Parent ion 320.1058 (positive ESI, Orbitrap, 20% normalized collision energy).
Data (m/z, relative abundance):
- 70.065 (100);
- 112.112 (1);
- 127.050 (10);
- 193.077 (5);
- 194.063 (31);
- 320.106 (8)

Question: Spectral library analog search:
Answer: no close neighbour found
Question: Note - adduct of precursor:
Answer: [M+H]+
Question: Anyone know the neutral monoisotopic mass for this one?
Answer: 319.0991
Question: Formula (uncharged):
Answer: C15H17N3O3S
Question: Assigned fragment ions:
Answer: 194.063 C10H12NOS+; 127.050 C5H7N2O2+; 70.065 C4H8N+
Question: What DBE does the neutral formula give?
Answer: 9
Question: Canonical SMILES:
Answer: COc1nccnc1OC1CCN(C(=O)Cc2ccsc2)C1
